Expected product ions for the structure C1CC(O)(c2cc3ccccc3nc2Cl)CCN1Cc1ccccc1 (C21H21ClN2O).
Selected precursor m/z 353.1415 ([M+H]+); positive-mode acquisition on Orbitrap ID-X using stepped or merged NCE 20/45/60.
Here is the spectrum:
S [>30%]: 91.0538,353.1414 | M [5-30%]: 206.0365,335.1310 | W [<5%]: 65.0382,209.1073
